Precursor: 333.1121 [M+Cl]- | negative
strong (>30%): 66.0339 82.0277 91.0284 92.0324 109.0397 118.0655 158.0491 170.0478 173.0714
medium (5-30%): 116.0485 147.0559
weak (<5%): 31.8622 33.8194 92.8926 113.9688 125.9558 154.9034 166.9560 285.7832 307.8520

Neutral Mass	298.1430
Formula	C16H18N4O2
Groups	amide, lactam, pyridine
Smiles	CN1C(=O)CC(CNC(=O)c2ccc[nH]2)C1c1ccncc1
Name	N-{[(2R,3S)-1-methyl-5-oxo-2-(pyridin-4-yl)pyrrolidin-3-yl]methyl}-1H-pyrrole-2-carboxamide
Instrument	Bruker timsTOF Pro 2
Collision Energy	60 eV
Ccs	176.1
